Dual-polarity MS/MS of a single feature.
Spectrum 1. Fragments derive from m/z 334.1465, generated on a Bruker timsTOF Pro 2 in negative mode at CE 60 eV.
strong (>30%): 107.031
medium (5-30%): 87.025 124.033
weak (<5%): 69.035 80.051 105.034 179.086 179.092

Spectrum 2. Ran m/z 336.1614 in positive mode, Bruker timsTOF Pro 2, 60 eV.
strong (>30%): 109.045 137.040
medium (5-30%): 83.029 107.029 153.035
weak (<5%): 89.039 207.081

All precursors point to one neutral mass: 335.1538 from 334.1465 as [M-H]-; 335.1541 from 336.1614 as [M+H]+.
{"formula": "C18H22FNO4", "fragments": "from the [M-H]- precursor, 124.033 C7H5FO-; 107.031 C7H4F-; 87.025 C7H3-; 69.035 C4H5O-", "smiles": "O=C(O)C1CCCN(C(=O)c2ccc(F)c(COCC3CC3)c2)C1"}
